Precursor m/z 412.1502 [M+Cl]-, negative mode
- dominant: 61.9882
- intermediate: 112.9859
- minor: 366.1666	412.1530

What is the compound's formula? C21H25F2NO3
Structure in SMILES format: CC(C)Oc1ccc(C(O)CNC(=O)CC(C)c2ccc(F)cc2F)cc1
MS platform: Orbitrap ID-X
Which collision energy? NCE 15%
